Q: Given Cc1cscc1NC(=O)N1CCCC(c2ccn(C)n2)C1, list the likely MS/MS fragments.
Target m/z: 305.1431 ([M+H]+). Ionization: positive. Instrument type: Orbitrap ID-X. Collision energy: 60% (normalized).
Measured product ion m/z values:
67.0539:8 70.0648:5 95.0600:100 97.0756:8 121.0756:11 135.0913:9 140.0160:9 147.0913:18 149.1069:11 157.0756:7 175.0863:10 192.1127:11
